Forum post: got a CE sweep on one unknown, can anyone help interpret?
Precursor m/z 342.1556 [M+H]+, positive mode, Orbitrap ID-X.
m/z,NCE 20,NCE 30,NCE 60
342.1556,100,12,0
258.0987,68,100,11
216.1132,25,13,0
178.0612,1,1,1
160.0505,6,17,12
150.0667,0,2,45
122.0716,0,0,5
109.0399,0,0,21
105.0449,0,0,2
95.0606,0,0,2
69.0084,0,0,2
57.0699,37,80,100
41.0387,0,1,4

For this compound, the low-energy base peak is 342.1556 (C17H20N5O3+) and the high-energy base peak is 57.0699 (C4H9+).
Q: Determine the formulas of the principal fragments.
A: 258.0987 C12H12N5O2+; 216.1132 C12H14N3O+; 160.0505 C8H6N3O+; 150.0667 C7H8N3O+; 109.0399 C5H5N2O+; 57.0699 C4H9+
Q: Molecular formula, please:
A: C17H19N5O3
Q: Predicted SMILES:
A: n1c(-n2nc(-c3ccco3)cc2NC(=O)C(C)(C)C)[nH]c(C)cc1=O
Q: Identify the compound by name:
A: N-(3-(furan-2-yl)-1-(4-methyl-6-oxo-1,6-dihydropyrimidin-2-yl)-1H-pyrazol-5-yl)pivalamide
